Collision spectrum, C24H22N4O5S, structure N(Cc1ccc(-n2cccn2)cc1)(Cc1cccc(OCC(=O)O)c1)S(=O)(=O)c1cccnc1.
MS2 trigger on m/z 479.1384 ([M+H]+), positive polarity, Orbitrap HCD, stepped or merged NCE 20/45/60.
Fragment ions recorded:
107.049		21
128.062		5
130.065		4
157.076		100
165.055		57
192.066		3
263.119		2
479.138		7
